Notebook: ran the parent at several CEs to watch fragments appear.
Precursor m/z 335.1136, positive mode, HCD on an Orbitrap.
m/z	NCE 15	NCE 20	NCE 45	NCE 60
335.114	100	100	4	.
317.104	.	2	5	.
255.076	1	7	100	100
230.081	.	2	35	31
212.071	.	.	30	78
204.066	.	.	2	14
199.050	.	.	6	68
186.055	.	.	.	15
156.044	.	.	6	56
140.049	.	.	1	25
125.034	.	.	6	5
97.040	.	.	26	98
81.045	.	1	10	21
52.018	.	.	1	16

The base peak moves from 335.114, C18H15N4O3+, at the lowest energy to 255.076, C14H11N2O3+, at the highest.
Selected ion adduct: [M+H]+
Elemental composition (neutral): C18H14N4O3
In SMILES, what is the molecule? C1COc2ccc(-c3cccc(NC(=O)c4cnccn4)n3)cc2O1
